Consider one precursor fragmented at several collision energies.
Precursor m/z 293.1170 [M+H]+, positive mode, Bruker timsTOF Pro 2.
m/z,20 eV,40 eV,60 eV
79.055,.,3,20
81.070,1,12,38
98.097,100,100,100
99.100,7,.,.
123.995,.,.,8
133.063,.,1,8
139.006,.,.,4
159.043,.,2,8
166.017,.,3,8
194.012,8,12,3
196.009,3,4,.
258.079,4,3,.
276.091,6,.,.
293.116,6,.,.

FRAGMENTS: 194.012 C8H5ClN3O+, 98.097 C6H12N+, 81.070 C6H9+, 79.055 C6H7+
FORMULA: C14H17ClN4O
SMILES: NC1(C(=O)Nc2n[nH]c3c(Cl)cccc23)CCCCC1
